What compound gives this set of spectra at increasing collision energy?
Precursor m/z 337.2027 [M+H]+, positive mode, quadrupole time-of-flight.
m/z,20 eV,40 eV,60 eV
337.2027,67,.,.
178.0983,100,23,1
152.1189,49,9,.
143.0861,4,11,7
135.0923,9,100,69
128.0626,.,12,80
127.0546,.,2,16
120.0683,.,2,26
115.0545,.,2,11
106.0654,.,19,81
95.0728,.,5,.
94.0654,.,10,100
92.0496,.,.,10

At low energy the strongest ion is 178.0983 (C9H12N3O+), but at high energy 94.0654 (C6H8N+) outgrows it.
FRAGMENTS	178.0983 C9H12N3O+, 152.1189 C8H14N3+, 143.0861 C11H11+, 135.0923 C8H11N2+, 128.0626 C10H8+, 127.0546 C10H7+, 120.0683 C7H8N2+, 115.0545 C9H7+
FORMULA	C20H24N4O
SMILES	c1cccc2c1C1C(CNC(=O)NCc3cccc(N(C)C)n3)C1C2
